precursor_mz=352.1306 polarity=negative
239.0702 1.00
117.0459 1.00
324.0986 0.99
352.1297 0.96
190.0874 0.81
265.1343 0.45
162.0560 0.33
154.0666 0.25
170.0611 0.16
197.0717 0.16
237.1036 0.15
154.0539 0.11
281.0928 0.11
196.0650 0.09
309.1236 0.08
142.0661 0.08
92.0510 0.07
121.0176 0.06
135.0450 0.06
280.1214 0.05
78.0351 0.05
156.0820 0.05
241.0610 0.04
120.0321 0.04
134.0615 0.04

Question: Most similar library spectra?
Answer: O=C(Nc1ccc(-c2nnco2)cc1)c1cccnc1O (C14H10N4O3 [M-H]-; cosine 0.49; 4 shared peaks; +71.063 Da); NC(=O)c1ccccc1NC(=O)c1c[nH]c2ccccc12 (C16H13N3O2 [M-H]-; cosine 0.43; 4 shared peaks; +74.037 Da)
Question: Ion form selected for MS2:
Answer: [M-H]-
Question: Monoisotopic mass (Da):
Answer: 353.1376
Question: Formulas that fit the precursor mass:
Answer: C12H24F4NO4P (-0.1 ppm), C19H19N3O4 (+0.9 ppm), C18H22F2NO2P (+6.4 ppm), C19H19F4NO (-6.8 ppm), C15H23N5OS2 (+9.8 ppm); 68 CHNOPSFCl formulas within 10 ppm
Question: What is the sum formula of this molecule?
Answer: C19H19N3O4
Question: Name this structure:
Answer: N-(cyclobutylmethyl)-6-methyl-2,4-dioxo-3-phenyl-1H,2H,3H,4H-furo[2,3-d]pyrimidine-5-carboxamide
Question: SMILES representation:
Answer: c1(=O)c2c(C(=O)NCC3CCC3)c(C)oc2[nH]c(=O)n1-c1ccccc1
Question: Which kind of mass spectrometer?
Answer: Bruker timsTOF Pro 2
Question: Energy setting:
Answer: 40 eV
Question: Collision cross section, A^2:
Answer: 187.4
